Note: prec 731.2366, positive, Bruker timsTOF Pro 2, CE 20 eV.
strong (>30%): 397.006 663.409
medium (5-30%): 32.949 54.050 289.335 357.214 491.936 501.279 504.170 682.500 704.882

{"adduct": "[2M+Na]+", "formula": "C17H15FN6O2", "precursor_ion": "C34H30F2N12NaO4+"}
